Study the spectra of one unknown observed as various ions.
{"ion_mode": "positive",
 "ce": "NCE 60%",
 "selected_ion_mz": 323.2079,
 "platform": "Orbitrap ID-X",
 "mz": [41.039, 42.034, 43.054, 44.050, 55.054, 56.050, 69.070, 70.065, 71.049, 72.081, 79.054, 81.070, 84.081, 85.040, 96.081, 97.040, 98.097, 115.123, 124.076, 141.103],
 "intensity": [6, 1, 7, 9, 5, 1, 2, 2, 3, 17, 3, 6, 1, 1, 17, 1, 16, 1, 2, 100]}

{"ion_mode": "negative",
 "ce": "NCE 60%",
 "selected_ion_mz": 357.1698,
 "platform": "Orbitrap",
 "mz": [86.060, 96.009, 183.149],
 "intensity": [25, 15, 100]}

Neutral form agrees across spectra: 322.2006 from 323.2079 as [M+H]+; 322.2004 from 357.1698 as [M+Cl]-.
FORMULA	C16H26N4O3
FRAGMENTS	from the [M+Cl]- precursor, 183.149 C10H19N2O-, 86.060 C4H8NO-
SMILES	Cc1noc(C)c1NC(=O)N1CCCC(CNC(=O)C(C)C)C1
